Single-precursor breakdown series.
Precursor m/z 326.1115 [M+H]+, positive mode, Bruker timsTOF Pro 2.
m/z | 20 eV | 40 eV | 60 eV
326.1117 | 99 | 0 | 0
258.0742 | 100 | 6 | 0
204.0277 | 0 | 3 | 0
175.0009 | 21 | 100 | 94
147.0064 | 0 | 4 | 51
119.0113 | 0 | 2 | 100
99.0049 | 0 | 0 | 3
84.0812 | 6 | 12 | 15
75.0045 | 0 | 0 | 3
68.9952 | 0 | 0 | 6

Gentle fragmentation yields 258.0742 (C12H11F3NO2+) as the main ion, while stronger fragmentation makes 119.0113 (C5H2F3+) the main ion.
fragments: 258.0742 C12H11F3NO2+, 175.0009 C7H2F3O2+, 147.0064 C6H2F3O+, 119.0113 C5H2F3+, 84.0812 C5H10N+
formula: C15H14F3N3O2
smiles: O=C(c1cc(F)c(F)c(O)c1F)N1CCCC(n2cccn2)C1
name: 2,3,6-trifluoro-5-[3-(1H-pyrazol-1-yl)piperidine-1-carbonyl]phenol
